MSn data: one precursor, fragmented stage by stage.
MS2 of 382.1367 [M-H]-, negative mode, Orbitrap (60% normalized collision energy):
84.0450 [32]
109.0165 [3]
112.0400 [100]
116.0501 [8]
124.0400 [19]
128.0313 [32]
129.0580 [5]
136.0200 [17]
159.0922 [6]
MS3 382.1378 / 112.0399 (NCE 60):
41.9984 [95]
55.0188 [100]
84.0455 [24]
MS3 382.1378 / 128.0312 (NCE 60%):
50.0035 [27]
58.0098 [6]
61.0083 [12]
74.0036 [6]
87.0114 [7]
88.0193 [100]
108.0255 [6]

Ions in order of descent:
C21H18F2N3O2-, minus C16H12F2N2 gives C5H6NO2-
C21H18F2N3O2-, minus C15H14N2O2 gives C6H4F2N-
1. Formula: C21H19F2N3O2
2. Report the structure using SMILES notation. O=C1CC(C(=O)N(C)Cc2cc3ccccc3[nH]2)CN1c1c(F)cccc1F
